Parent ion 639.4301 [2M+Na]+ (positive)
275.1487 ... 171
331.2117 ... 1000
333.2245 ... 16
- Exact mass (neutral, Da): 308.2212
- What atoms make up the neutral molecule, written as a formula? C16H28N4O2
- Determine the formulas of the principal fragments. 275.1487 C12H20N4NaO2+
- What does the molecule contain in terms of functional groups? amide
- What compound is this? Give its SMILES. CC(C)C1OCCCC1C(=O)NCc1ncnn1C(C)(C)C
- Which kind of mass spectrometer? Bruker timsTOF Pro 2
- CE: stepped 20/40/60 eV
- Collision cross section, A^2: 256.7
